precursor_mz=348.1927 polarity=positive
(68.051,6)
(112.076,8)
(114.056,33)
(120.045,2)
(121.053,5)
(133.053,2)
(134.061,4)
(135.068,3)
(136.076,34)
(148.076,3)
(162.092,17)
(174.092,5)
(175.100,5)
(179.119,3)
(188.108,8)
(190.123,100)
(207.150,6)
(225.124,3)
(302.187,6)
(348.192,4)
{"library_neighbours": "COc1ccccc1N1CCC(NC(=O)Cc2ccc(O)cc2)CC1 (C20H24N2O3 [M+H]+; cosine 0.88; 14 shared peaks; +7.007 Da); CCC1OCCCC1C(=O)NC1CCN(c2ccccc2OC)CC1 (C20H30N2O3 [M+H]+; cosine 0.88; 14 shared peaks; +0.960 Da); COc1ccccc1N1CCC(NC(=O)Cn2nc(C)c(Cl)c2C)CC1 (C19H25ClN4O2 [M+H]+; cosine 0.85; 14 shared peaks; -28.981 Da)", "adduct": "[M+H]+", "candidate_formulas": "C11H25N9O2S (+0.7 ppm), C10H27ClFN7O3 (+1.8 ppm), C18H25N3O4 (+2.6 ppm), C13H25F4N3O3 (+6.4 ppm), C18H28ClF2NO (+7.7 ppm); 35 CHNOPSFCl formulas within 10 ppm", "formula": "C18H25N3O4", "groups": "carboxylic acid, amide, methoxy, secondary amine, aniline nitrogen, benzene ring, piperidine", "smiles": "c1ccc(OC)c(N2CCC(NC(=O)C3CCC(C(=O)O)N3)CC2)c1", "instrument": "Bruker timsTOF Pro 2", "collision_energy": "40 eV", "ccs": "180.4"}
